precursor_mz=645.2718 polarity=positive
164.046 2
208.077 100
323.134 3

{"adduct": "[2M+H]+", "formula": "C16H19FN2O4", "smiles": "O=C(O)C1CCCN1C(=O)c1ccc(N2CCOCC2)c(F)c1", "name": "(2R)-1-[3-fluoro-4-(morpholin-4-yl)benzoyl]pyrrolidine-2-carboxylic acid", "instrument": "Bruker timsTOF Pro 2", "collision_energy": "60 eV", "ccs": "244.6"}
